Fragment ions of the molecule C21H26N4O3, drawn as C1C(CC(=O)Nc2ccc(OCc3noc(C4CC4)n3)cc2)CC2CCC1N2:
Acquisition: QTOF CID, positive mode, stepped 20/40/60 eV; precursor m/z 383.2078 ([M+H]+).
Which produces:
ion at 383.2082, 100 "C21H27N4O3+"
ion at 366.1821, 8 "C21H24N3O3+"
ion at 230.0927, 9 "C12H12N3O2+"
ion at 164.0823, 9 "C8H10N3O+"
ion at 152.1076, 68 "C9H14NO+"
ion at 124.1125, 8 "C8H14N+"
ion at 123.0557, 11 "C6H7N2O+"
ion at 109.1013, 12 "C8H13+"
ion at 109.0649, 7 "C7H9O+"
ion at 93.0699, 12 "C7H9+"
ion at 81.0697, 9 "C6H9+"
ion at 79.0542, 7 "C6H7+"
